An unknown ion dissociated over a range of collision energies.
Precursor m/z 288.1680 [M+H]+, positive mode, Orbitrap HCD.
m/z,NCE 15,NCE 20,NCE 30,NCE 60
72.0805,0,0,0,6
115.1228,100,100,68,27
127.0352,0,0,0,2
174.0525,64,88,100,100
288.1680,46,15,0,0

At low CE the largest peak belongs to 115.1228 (C6H15N2+); by high CE, 174.0525 (C8H7F3N+) is largest.
1. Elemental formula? C14H20F3N3
2. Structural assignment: CCN1CCN(Cc2ccc(N)cc2C(F)(F)F)CC1
